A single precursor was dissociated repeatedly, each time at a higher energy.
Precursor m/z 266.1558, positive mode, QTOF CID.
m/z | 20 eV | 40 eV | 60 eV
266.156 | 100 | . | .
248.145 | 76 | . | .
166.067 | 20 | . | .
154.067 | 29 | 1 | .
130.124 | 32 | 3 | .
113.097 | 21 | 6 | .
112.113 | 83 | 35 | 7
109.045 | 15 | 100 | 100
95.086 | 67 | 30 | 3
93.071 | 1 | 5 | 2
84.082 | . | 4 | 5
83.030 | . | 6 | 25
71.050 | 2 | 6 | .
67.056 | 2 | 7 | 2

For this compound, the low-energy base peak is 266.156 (C15H21FNO2+) and the high-energy base peak is 109.045 (C7H6F+).
adduct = [M+H]+
fragments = 248.145 C15H19FNO+; 166.067 C9H9FNO+; 154.067 C8H9FNO+; 130.124 C7H16NO+; 113.097 C7H13O+; 112.113 C7H14N+; 109.045 C7H6F+; 95.086 C7H11+
formula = C15H20FNO2
smiles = CCC1(CO)CCCN1C(=O)Cc1cccc(F)c1
name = 1-[2-ethyl-2-(hydroxymethyl)pyrrolidin-1-yl]-2-(3-fluorophenyl)ethan-1-one
